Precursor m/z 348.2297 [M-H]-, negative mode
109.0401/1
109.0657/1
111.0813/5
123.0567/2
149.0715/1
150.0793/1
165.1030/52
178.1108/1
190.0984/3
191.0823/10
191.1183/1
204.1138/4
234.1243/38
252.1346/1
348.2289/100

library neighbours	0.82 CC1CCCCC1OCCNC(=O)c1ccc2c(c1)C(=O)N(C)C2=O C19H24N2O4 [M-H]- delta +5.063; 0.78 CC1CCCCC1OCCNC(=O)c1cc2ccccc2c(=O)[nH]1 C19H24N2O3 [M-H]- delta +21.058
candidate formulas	C12H31N9OS (-0.7 ppm), C19H31N3O3 (+1.2 ppm), C12H28FN9O2 (+5.7 ppm); 16 CHNOPSFCl formulas within 10 ppm
formula	C19H31N3O3
fragments	234.1243 C12H16N3O2-, 191.0823 C10H11N2O2-, 165.1030 C9H13N2O-
groups	amide; pyrimidine
smiles	Cc1nc(C(C)(C)C)[nH]c(=O)c1C(=O)NCCOC1CCCCC1C
name	2-tert-butyl-4-methyl-N-{2-[(2-methylcyclohexyl)oxy]ethyl}-6-oxo-1,6-dihydropyrimidine-5-carboxamide
instrument	Bruker timsTOF Pro 2
collision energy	40 eV
ccs	192.9
